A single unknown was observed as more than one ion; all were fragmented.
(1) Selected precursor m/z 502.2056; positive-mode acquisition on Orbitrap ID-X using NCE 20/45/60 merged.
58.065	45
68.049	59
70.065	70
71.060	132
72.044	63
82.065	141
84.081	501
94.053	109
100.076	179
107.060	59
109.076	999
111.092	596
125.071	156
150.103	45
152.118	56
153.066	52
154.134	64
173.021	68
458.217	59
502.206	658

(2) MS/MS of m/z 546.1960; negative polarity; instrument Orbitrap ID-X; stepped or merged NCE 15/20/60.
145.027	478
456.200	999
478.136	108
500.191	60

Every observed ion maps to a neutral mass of 501.1983 from 502.2056 as [M+H]+, 501.1978 from 546.1960 as [M+HCOO]-.
Which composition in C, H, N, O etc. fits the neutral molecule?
C25H26F3N5O3
Main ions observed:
from the [M+HCOO]- precursor, 500.191 C25H25F3N5O3-; 456.200 C24H25F3N5O-
Chemical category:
Benzene and substituted derivatives / Anilides
Structure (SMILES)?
CN(C)c1nc(Cc2ccc(NC(=O)c3ccc(C(F)(F)F)cc3)cc2)nc(N(C)C)c1CC(=O)O
